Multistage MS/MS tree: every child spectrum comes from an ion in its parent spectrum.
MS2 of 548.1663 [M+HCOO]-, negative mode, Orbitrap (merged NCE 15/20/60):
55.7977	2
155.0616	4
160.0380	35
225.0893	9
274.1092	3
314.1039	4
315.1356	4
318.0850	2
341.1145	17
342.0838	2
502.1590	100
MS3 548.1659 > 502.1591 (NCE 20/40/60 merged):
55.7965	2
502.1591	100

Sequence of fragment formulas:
C27H21F3N7O3- -(CH2O2)-> C26H19F3N7O-
- Which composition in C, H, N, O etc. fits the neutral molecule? C26H20F3N7O
- Give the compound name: NVP-BHG712
- Resolved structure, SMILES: Cc1ccc(C(=O)Nc2cccc(C(F)(F)F)c2)cc1Nc1nc(-c2cccnc2)nc2c1cnn2C
